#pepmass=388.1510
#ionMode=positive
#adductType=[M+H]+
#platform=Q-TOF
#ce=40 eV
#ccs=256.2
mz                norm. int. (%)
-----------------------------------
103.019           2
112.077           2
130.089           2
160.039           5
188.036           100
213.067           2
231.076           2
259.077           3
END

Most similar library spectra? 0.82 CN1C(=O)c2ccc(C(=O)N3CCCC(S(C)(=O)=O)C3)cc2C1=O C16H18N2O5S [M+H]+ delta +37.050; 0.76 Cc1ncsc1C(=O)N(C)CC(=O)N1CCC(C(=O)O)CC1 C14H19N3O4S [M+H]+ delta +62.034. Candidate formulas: C19H21N3O6 (+1.8 ppm), C14H28Cl2FN5S (+2.8 ppm), C11H23ClF5N5O2 (-6.0 ppm), C17H26ClF4NS (+6.9 ppm), C14H24ClF6NO2 (+9.7 ppm); 107 CHNOPSFCl formulas within 10 ppm. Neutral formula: C19H21N3O6. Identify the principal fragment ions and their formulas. 188.036 C10H6NO3+; 160.039 C9H6NO2+. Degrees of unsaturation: 11. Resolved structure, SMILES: CN(CC(=O)N1CCCC(C(=O)O)C1)C(=O)c1ccc2c(c1)C(=O)N(C)C2=O.
